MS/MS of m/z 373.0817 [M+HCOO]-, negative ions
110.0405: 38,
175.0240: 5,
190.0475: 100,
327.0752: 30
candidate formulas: C15H12F4N2O2 (0.0 ppm), C10H18FN2O7P (-0.2 ppm), C16H8N8O (+4.2 ppm); 41 CHNOPSFCl formulas within 5 ppm
formula: C15H12F4N2O2
precursor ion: C16H13F4N2O4-
neutral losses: CH2O2 (formic acid from the adduct) to 327.0752
groups: methoxy, urea, benzene ring, trifluoromethyl, aryl fluoride
smiles: COc1ccc(C(F)(F)F)cc1NC(=O)Nc1ccccc1F
instrument: Orbitrap ID-X
collision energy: NCE 20%
